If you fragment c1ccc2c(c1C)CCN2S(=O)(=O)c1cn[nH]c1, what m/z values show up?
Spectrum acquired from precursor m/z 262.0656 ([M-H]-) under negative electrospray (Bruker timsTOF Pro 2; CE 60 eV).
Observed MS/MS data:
82.017:999 66.021:728[C3H2N2-] 129.984:457[C3H2N2O2S-] 67.029:59[C3H3N2-] 130.065:41[C9H8N-]
